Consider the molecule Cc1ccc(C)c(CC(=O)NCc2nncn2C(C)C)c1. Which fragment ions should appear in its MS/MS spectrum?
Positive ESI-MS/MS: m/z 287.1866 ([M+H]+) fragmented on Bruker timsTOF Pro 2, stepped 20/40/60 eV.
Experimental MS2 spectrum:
+ [≤ 5 %] at m/z 124.088, 117.070, 104.063, 103.055, 77.040.
++ [5–30 %] at m/z 82.041, 91.055, 245.140, 70.041.
+++ [> 30 %] at m/z 141.115, 119.087, 99.068, 287.187.
